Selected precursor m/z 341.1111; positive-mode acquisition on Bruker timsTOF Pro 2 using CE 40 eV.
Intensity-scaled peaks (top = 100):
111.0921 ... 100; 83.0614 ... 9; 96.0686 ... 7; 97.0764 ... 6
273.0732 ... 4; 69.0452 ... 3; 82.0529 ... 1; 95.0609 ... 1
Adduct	[M+H]+
Formula	C14H20N4O2S2
Smiles	CCN1CCN(S(=O)(=O)c2ccc(C)s2)CC1c1ncc[nH]1
